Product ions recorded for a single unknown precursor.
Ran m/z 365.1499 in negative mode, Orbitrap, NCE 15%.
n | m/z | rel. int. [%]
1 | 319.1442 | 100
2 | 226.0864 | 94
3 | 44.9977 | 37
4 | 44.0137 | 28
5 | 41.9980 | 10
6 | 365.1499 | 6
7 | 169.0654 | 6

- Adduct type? [M+HCOO]-
- What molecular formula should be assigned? C20H20N2O2
- Proposed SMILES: O=C(NCCC(O)c1cccc2ccccc12)Nc1ccccc1
